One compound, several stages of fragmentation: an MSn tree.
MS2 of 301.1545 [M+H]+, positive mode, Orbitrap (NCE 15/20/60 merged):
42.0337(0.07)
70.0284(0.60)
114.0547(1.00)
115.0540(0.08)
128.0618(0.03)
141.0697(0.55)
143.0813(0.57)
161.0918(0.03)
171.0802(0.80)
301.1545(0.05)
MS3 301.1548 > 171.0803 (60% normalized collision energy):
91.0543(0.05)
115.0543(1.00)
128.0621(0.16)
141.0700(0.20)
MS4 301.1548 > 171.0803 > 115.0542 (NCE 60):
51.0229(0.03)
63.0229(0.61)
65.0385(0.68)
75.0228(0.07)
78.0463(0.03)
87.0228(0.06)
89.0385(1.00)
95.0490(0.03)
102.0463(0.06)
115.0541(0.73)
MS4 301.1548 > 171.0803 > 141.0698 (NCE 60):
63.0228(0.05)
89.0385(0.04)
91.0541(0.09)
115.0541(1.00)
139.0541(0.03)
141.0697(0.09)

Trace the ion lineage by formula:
C17H21N2O3+ -(C5H10N2O2)-> C12H11O+ -(C3H4O)-> C9H7+
C17H21N2O3+ -(C5H10N2O2)-> C12H11O+ -(CH2O)-> C11H9+
Question: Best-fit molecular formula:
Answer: C17H20N2O3
Question: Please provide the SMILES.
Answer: COc1ccc2ccccc2c1CNC(=O)N1CCOCC1
